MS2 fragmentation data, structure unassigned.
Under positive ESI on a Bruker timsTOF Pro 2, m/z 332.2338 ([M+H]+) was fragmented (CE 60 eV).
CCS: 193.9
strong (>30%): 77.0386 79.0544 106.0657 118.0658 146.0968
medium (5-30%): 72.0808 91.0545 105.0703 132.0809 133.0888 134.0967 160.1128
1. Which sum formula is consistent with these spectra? C19H29N3O2
2. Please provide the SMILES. Cc1c(NC(C)C(C)C)cccc1C(=O)NCC(=O)N1CCCC1
